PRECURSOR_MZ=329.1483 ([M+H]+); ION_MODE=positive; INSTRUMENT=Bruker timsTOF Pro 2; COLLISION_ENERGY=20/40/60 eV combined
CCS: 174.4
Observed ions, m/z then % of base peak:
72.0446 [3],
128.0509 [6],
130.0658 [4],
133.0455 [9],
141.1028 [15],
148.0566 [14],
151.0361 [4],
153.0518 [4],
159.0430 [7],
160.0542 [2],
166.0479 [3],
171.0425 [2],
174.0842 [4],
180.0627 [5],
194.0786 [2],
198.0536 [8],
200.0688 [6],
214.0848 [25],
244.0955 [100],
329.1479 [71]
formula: C16H19F3N2O2
smiles: C1CN(CC(=O)NCC=C)CC(c2ccccc2C(F)(F)F)O1
